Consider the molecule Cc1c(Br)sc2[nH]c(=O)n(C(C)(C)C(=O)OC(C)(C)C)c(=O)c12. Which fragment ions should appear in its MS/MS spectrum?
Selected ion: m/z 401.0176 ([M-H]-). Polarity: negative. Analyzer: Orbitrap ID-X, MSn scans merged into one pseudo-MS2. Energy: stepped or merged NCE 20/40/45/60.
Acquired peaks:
strong [> 30 %]: 78.9187 [Br-] 150.9971 [C6H3N2OS-] 258.9179 [C7H4BrN2O2S-] 300.9652 [C10H10BrN2O2S-] 401.0165 [C15H18BrN2O4S-]
medium [5–30 %]: 41.9984 [CNO-] 178.9920 [C7H3N2O2S-] 314.9808
